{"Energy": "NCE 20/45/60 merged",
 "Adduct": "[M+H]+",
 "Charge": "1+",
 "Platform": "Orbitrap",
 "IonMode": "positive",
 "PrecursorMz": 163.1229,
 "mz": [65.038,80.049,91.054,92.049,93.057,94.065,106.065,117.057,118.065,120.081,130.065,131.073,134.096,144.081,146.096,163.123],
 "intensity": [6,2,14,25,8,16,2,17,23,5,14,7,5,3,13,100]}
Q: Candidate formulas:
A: C10H14N2 (-0.5 ppm)
Q: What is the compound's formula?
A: C10H14N2
Q: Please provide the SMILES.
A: c1cncc(C2CCCCN2)c1
